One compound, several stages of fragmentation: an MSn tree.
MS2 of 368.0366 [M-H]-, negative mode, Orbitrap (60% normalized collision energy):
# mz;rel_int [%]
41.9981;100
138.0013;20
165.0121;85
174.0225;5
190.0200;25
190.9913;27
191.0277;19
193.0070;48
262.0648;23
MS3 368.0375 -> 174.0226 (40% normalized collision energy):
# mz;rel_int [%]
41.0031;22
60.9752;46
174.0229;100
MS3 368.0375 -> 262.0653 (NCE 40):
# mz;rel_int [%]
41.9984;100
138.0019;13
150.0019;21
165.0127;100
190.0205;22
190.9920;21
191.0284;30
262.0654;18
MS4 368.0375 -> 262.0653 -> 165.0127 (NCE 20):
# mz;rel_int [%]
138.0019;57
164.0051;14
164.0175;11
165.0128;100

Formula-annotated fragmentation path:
C14H14N3O5S2- -(C8H6N2O2S)-> C6H8NO3S-
C14H14N3O5S2- -(C2H2O3S)-> C12H12N3O2S- -(C5H7NO)-> C7H5N2OS-
What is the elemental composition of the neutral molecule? C14H15N3O5S2. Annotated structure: CS(=O)(=O)N1CCCC1C(=O)Nc1nc2cc3c(cc2s1)OCO3.
